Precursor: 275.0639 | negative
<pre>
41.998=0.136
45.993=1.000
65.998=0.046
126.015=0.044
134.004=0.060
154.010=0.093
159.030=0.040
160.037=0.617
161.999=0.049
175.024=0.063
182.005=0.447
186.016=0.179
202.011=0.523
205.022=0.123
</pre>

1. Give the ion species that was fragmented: [M-H]-
2. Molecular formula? C11H11F3N2O3
3. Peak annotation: 160.037 C7H5F3N-, 45.993 NO2-, 41.998 CNO-
4. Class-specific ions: 41.998 = cyanate
5. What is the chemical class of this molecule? Benzene and substituted derivatives / Trifluoromethylbenzenes
6. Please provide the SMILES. CC(C)C(=O)Nc1ccc([N+](=O)[O-])c(C(F)(F)F)c1
7. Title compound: flutamide
8. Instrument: Orbitrap ID-X
9. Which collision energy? NCE 60
